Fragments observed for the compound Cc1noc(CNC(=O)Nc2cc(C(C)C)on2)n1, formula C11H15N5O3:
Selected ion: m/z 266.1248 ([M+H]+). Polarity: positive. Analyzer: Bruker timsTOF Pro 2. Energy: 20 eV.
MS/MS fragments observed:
INTENSE, > 30 %: m/z 153.067
MODERATE, 5–30 %: m/z 114.067 / 127.087
FAINT, ≤ 5 %: m/z 85.040
CCS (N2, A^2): 161.9
